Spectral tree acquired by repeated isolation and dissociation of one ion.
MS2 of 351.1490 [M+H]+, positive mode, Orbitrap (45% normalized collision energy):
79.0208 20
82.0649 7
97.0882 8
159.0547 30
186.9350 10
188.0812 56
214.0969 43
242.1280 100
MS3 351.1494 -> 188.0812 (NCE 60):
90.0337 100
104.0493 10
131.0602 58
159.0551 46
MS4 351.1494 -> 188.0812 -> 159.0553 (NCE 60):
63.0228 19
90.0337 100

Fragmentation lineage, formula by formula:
C16H23N4O3S+ -(C6H13NO2S)-> C10H10N3O+ -(CH3N)-> C9H7N2O+
{"formula": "C16H22N4O3S", "smiles": "CN(C1CCCN(c2nc3ccccc3c(=O)n2C)C1)S(C)(=O)=O"}
